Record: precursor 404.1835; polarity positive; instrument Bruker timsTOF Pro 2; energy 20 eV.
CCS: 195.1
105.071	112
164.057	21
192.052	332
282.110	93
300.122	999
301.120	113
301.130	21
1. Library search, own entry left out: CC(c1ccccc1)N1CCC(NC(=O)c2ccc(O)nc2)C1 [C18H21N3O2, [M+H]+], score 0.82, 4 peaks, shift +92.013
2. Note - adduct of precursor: [M+H]+
3. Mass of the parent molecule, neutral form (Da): 403.1757
4. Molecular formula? C21H21N7O2
5. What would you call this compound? N-{4-[(1-phenylethyl)amino]phenyl}-3-[3-(4H-1,2,4-triazol-3-yl)-1,2,4-oxadiazol-5-yl]propanamide
6. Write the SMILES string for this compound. CC(Nc1ccc(NC(=O)CCc2nc(-c3nnc[nH]3)no2)cc1)c1ccccc1
